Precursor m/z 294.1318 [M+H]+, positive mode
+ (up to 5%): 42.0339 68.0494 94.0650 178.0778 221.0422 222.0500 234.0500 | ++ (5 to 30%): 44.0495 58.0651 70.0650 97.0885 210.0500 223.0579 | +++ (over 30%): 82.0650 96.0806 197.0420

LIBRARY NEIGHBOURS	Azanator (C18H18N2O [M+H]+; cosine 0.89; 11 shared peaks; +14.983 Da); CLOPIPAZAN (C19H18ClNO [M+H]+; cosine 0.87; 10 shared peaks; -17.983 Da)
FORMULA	C19H19NS
CLASS	1-benzothiopyrans
NAME	pimethixene
SMILES	CN1CCC(=C2c3ccccc3Sc3ccccc32)CC1
INSTRUMENT	Orbitrap ID-X
COLLISION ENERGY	NCE 60%
